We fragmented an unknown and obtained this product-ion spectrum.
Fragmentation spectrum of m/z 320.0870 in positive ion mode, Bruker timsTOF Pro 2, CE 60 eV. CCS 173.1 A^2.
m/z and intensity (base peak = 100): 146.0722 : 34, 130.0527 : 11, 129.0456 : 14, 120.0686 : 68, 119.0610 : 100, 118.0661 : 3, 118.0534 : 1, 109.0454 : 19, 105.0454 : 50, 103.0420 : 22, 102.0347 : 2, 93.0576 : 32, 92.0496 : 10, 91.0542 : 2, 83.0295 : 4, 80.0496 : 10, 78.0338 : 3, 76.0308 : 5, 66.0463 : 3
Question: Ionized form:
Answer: [M+H]+
Question: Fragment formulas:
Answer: 130.0527 C8H6N2+, 109.0454 C7H6F+
Question: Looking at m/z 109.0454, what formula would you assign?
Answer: C7H6F+
Question: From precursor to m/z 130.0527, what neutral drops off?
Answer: C7H9FNO2S
Question: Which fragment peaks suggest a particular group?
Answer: 109.0454 = fluorobenzyl
Question: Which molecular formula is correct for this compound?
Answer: C15H14FN3O2S
Question: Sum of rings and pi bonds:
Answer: 10
Question: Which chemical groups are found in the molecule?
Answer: aniline nitrogen, sulfonamide, benzene ring, pyrazole, aryl fluoride
Question: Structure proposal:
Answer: Cc1cc2[nH]ncc2cc1NS(=O)(=O)Cc1ccc(F)cc1
